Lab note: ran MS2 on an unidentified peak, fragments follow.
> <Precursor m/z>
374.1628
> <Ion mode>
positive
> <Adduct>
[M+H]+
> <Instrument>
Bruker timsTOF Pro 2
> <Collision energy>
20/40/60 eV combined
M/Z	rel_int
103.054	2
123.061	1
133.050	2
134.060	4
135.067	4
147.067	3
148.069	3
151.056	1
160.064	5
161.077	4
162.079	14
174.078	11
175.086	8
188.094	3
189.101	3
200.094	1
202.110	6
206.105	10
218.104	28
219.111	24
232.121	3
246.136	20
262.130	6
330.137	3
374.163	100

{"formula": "C18H20FN5O3", "smiles": "OC(COc1ccc(F)cc1)Cn1cnc2c(N3CCOCC3)ncnc21", "name": "1-(4-fluorophenoxy)-3-[6-(morpholin-4-yl)-9H-purin-9-yl]propan-2-ol"}
